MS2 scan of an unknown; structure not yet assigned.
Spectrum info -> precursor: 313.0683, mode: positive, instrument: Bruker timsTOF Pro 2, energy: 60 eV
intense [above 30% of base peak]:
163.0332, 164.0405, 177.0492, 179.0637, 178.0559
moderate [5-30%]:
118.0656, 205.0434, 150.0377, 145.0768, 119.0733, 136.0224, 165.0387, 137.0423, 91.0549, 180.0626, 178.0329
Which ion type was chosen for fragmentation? [M+H]+. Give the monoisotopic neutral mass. 312.0602. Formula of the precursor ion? C13H17N2O3S2+. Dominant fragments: 205.0434 C10H9N2OS+; 179.0637 C9H11N2S+; 178.0559 C9H10N2S+; 177.0492 C9H9N2S+; 164.0405 C8H8N2S+; 163.0332 C8H7N2S+; 150.0377 C8H8NS+. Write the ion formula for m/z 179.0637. C9H11N2S+. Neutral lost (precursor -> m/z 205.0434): C3H8O2S. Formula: C13H16N2O3S2. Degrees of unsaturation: 7. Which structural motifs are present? amide; benzene ring; thiazole. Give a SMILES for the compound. CCS(=O)(=O)CC(=O)Nc1nc2c(C)ccc(C)c2s1.
